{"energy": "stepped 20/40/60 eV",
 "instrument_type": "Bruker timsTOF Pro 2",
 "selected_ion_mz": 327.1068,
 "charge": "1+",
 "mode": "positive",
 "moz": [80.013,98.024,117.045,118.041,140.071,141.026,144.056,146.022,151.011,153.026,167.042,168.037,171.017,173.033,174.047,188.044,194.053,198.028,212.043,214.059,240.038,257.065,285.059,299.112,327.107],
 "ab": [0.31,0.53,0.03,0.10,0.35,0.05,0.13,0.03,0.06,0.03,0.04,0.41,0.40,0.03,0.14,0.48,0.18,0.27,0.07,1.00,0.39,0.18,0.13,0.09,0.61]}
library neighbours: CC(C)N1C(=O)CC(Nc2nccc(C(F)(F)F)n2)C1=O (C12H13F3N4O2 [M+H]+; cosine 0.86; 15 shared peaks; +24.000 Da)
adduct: [M+H]+
formula: C14H13F3N4O2
fragments: 240.038 C10H5F3N3O+; 214.059 C9H7F3N3+; 188.044 C7H5F3N3+; 171.017 C7H2F3N2+; 98.024 C4H4NO2+
smiles: CC(C)N1C(=O)CC(Nc2nc(C(F)(F)F)ccc2C#N)C1=O
